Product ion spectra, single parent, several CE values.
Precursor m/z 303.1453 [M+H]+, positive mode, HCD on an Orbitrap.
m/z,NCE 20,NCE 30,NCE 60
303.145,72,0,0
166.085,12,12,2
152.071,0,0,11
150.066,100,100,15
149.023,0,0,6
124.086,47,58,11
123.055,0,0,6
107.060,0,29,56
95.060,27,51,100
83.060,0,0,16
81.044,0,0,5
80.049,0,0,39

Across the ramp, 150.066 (C7H8N3O+) is the base peak at the low end and 95.060 (C5H7N2+) at the high end.
- Top-ranked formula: C15H18N4O3
- What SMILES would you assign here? COc1ccc(NC(=O)N2CCc3nc[nH]c3C2)cc1OC
- Which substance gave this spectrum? N-(3,4-DIMETHOXYPHENYL)-1H,4H,5H,6H,7H-IMIDAZO[4,5-C]PYRIDINE-5-CARBOXAMIDE
